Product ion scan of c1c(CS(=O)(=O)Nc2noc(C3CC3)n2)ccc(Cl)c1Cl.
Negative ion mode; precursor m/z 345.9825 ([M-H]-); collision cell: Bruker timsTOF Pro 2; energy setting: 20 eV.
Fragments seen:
big peaks [> 30 %] at m/z 345.984; 222.939; 158.977.
mid-size peaks [5–30 %] at m/z 262.946; 123.044.
CCS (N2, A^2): 176.6
